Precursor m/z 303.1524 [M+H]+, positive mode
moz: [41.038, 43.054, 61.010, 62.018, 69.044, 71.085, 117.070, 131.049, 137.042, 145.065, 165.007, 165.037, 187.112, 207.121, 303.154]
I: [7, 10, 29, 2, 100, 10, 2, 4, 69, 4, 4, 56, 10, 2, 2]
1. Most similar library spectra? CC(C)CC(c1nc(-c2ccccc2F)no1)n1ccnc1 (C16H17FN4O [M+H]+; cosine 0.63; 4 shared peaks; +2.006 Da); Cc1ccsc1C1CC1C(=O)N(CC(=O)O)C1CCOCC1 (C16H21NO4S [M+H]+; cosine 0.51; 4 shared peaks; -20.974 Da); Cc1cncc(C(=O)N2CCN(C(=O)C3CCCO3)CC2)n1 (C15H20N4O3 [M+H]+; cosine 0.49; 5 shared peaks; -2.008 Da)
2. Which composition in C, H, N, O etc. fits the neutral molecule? C17H22N2OS
3. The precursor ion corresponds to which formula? C17H23N2OS+
4. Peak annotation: 187.112 C13H15O+; 165.037 C9H9OS+; 137.042 C8H9S+; 71.085 C5H11+; 69.044 C3H5N2+
5. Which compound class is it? Benzenoids / Phenol ethers
6. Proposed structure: c1cn(C(=CSC)c2ccccc2OCCCCC)cn1
7. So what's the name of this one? Neticonazole
8. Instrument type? Orbitrap ID-X
9. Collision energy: NCE 30
